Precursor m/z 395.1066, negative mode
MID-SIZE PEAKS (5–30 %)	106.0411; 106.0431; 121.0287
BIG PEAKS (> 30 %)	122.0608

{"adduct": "[M+HCOO]-", "neutral_mass": "350.1078", "formula": "C17H16F2N2O4", "fragments": "122.0608 C7H8NO-; 121.0287 C7H5O2-; 106.0411 C7H6O-", "rdbe": "10", "smiles": "O=C(NCc1ccc2c(c1)OCO2)NCc1ccccc1OC(F)F", "instrument": "Bruker timsTOF Pro 2", "collision_energy": "60 eV", "ccs": "187.1"}
